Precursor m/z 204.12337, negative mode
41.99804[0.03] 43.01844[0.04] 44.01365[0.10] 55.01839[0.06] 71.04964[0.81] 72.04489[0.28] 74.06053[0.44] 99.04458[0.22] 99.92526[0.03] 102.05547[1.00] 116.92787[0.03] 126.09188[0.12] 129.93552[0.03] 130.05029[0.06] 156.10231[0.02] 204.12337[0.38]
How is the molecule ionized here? [M-H]-. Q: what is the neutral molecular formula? C9H19NO4. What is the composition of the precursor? C9H18NO4-. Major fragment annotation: 102.05547 C4H8NO2-, 99.04458 C5H7O2-, 74.06053 C3H8NO-, 72.04489 C3H6NO-, 71.04964 C4H7O-. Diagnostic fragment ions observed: 41.99804 = cyanate. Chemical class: Lipids and lipid-like molecules > Fatty Acyls > Fatty amides. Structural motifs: amide, alcohol. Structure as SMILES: CC(C)(CO)C(O)C(=O)NCCCO. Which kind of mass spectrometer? Orbitrap ID-X. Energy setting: NCE 30.
